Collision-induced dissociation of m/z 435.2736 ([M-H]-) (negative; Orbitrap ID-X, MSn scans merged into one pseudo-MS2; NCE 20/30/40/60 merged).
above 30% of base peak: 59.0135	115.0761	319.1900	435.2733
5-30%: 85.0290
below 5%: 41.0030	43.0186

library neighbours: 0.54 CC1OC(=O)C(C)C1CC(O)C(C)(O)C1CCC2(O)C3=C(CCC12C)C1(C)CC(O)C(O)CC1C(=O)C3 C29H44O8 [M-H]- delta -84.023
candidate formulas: C14H33F5N10 (-0.2 ppm), C19H41FN6S2 (-2.2 ppm), C25H40O6 (-3.7 ppm), C16H37ClN10O2 (+4.4 ppm); 23 CHNOPSFCl formulas within 5 ppm
formula: C25H40O6
fragments: 319.1900 C19H27O4-, 115.0761 C6H11O2-, 85.0290 C4H5O2-, 59.0135 C2H3O2-
smiles: CCC(C)(C)C(=O)OC1CC(C)C=C2C=CC(C)C(CCC(O)CC(O)CC(=O)O)C21
name: Simvastatin acid
